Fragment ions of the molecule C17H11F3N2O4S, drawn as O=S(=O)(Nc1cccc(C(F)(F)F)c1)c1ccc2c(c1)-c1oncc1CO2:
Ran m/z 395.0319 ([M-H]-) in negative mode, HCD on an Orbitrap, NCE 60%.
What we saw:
large (30-100%) at m/z 171.032,314.010,145.027,160.037,65.998.
medium (5-30%) at m/z 159.029,342.004,76.019,170.024,249.040,172.039,240.063.
